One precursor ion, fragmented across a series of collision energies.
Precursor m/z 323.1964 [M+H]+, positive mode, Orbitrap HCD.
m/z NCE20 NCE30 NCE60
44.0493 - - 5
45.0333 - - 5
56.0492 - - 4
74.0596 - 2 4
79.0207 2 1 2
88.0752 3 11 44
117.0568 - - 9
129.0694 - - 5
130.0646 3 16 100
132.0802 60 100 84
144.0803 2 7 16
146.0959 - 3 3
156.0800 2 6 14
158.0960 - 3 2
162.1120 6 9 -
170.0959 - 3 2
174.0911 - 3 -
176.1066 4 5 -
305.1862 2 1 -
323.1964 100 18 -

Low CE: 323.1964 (C17H27N2O4+) most intense. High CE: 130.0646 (C9H8N+) most intense.
Neutral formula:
C17H26N2O4
Write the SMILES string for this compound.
COCC(O)CN(CCO)CC(O)Cn1ccc2ccccc21
Annotated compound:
1-[(2-HYDROXY-3-METHOXYPROPYL)(2-HYDROXYETHYL)AMINO]-3-(1H-INDOL-1-YL)PROPAN-2-OL
